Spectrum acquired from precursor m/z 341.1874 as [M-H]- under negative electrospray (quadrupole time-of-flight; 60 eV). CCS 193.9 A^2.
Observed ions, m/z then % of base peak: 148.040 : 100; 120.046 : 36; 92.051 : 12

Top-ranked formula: C20H26N2O3
Structure, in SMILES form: Cc1cc(OCC(N)=O)ccc1NC(=O)C12CC3CC(CC(C3)C1)C2
